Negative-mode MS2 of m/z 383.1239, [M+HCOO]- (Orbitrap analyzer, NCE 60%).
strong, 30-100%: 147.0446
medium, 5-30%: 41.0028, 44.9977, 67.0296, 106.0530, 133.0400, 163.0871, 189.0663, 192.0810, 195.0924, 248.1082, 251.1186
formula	C19H18N2O4
precursor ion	C20H19N2O6-
fragments	251.1186 C16H15N2O-; 192.0810 C14H10N-; 189.0663 C10H9N2O2-; 163.0871 C9H11N2O-; 147.0446 C9H7O2-; 133.0400 C7H5N2O-; 106.0530 C6H6N2-; 44.9977 CHO2-
smiles	c1ccc2c(c1)C(CC(=O)Nc1ccc(NC(=O)CC)cc1)OC2=O
